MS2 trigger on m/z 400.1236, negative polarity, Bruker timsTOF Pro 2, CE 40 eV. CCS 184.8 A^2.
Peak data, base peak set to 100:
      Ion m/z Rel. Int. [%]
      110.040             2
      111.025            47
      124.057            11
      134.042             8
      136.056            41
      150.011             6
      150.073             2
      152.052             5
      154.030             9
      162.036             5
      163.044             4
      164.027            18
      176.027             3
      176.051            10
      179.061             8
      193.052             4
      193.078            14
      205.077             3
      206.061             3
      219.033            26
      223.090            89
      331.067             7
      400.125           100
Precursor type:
[M-H]-
What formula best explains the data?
C21H21ClFN3O2
Give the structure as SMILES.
O=C(NCCc1c[nH]c2cc(Cl)ccc12)c1cc(F)ccc1N1CCOCC1
